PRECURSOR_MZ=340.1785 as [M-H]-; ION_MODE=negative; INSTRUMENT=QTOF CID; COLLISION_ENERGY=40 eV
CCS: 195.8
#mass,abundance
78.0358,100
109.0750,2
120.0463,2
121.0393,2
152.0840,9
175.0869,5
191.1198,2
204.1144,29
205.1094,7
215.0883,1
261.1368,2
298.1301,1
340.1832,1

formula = C18H23N5O2
smiles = CC(C)n1cc(C(=O)N2CCC(NC(=O)c3cccnc3)CC2)cn1
